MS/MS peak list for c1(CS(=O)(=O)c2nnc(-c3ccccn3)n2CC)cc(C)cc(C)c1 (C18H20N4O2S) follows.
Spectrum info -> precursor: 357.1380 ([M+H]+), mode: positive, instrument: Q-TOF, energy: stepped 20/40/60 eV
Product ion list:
77.0390|2.3
78.0360|4.7
91.0549|11.8
103.0548|3.0
104.0544|9.8
105.0462|14.5
117.0705|4.0
119.0863|100.0
131.0613|26.4
133.0770|2.8
265.1459|57.2
293.1774|89.6
357.1392|9.3
Collision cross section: 177.4
